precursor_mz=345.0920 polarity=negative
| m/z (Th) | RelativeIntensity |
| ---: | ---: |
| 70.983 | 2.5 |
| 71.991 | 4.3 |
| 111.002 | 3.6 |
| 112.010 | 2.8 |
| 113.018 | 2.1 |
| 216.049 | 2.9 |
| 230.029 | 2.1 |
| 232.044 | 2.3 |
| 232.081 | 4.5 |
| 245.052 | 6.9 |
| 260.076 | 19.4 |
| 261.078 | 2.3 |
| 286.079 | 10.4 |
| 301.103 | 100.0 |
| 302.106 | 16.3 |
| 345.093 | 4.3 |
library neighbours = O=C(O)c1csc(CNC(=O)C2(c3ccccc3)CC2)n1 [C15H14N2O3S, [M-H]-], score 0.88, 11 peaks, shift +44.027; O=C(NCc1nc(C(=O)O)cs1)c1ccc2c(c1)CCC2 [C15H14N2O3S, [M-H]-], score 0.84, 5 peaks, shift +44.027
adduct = [M-H]-
candidate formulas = C17H18N2O4S (+1.6 ppm), C10H15F5N6S (-1.8 ppm), C10H15FN8O3S (+6.0 ppm), C13H22Cl2F2N2O2 (-9.7 ppm); 94 CHNOPSFCl formulas within 10 ppm
formula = C17H18N2O4S
smiles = COc1cc(C2(C(=O)NCc3nc(C(=O)O)cs3)CC2)ccc1C
instrument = Bruker timsTOF Pro 2
collision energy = 20/40/60 eV combined
ccs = 183.9
